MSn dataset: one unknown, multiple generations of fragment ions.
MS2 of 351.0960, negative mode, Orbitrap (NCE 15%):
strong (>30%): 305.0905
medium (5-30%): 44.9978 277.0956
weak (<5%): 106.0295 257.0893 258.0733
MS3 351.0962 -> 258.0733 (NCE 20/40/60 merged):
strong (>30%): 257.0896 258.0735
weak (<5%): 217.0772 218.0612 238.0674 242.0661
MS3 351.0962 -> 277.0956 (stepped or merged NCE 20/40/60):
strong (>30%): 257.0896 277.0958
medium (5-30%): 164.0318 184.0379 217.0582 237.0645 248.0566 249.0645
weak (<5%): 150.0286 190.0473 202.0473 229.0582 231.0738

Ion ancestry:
C17H14F3N2O3- -(C2H4FNO2)-> C15H10F2NO-
C17H14F3N2O3- -(C2H2O3)-> C15H12F3N2-
Adduct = [M+HCOO]-
Formula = C16H13F3N2O
Smiles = N#CC1(CC(=O)NCC#Cc2ccc(C(F)(F)F)cc2)CC1
